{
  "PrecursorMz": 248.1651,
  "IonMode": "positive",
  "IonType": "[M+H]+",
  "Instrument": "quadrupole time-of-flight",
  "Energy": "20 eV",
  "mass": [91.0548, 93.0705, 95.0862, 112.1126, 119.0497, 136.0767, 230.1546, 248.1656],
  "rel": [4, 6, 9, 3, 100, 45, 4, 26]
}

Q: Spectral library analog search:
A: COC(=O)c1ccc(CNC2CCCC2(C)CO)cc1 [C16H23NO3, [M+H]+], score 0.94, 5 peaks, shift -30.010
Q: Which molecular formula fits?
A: C15H21NO2
Q: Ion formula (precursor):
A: C15H22NO2+
Q: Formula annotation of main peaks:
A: 230.1546 C15H20NO+, 136.0767 C8H10NO+, 119.0497 C8H7O+, 95.0862 C7H11+, 93.0705 C7H9+, 91.0548 C7H7+
Q: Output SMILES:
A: Cc1ccc(C(=O)NC2CCC(CO)CC2)cc1
